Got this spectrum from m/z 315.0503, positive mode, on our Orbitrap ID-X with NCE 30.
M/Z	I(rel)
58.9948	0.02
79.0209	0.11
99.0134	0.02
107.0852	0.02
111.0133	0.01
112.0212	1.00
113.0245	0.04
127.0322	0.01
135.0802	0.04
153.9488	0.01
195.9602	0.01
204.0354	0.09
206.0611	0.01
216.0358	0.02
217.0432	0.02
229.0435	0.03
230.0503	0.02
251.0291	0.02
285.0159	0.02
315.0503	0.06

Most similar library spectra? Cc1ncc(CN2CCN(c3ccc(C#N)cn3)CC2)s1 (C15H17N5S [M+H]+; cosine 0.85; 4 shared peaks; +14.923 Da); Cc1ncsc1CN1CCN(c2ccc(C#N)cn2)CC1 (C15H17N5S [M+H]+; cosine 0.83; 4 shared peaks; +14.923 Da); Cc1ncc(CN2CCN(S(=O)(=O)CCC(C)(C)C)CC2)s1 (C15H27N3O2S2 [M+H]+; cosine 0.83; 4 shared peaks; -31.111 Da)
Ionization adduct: [M]+
Enter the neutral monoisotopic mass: 315.0500
Write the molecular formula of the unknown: C15H13N3OS2
Fragment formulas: 229.0435 C12H9N2OS+; 204.0354 C10H8N2OS+; 112.0212 C5H6NS+
Translate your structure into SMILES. O=C(NCCc1nccs1)c1cnc2c(S)cccc2c1
